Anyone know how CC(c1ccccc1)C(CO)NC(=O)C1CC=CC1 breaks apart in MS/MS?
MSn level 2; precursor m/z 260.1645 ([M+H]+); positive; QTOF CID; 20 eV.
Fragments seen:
166.123 1.00
105.070 0.52
131.086 0.40
260.163 0.23
148.112 0.23
149.096 0.20
242.154 0.14
67.055 0.09
91.055 0.08
95.050 0.07
